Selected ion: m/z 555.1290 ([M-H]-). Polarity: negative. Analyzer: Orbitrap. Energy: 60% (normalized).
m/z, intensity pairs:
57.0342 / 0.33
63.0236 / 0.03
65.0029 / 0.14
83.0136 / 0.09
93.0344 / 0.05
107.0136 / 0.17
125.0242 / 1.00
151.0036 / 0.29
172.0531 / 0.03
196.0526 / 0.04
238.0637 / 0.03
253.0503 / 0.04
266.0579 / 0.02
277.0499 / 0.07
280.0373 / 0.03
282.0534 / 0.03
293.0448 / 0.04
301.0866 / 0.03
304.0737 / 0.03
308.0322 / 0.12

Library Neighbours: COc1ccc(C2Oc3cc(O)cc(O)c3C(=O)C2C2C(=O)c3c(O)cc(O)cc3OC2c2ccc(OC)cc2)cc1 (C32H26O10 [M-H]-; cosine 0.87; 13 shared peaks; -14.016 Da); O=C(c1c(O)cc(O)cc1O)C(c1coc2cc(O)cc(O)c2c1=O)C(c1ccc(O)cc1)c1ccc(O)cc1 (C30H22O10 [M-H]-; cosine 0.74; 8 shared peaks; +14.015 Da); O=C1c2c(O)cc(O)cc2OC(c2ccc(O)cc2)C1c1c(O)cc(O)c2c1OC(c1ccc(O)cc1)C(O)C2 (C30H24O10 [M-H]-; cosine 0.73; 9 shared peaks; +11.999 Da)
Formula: C31H24O10
Fragments: 308.0322 C17H8O6-; 277.0499 C17H9O4-; 151.0036 C7H3O4-; 125.0242 C6H5O3-; 107.0136 C6H3O2-; 83.0136 C4H3O2-; 65.0029 C4HO-; 57.0342 C3H5O-
Name: Sikokianin C
Smiles: COc1ccc(C2Oc3cc(O)cc(O)c3C(=O)C2C2C(=O)c3c(O)cc(O)cc3OC2c2ccc(O)cc2)cc1
Main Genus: Wikstroemia
